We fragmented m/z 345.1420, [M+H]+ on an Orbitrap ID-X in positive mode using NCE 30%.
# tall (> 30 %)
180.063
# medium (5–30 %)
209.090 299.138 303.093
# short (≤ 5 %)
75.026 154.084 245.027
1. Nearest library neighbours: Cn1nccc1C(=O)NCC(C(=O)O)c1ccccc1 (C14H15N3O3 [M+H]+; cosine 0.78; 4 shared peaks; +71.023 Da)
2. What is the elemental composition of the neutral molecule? C16H19F3N2O3
3. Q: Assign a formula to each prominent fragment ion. 299.138 C15H18F3N2O+; 209.090 C8H12F3N2O+; 180.063 C7H9F3NO+
4. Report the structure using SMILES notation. c1ccccc1C(CNC(=O)N1CCC(C(F)(F)F)CC1)C(=O)O
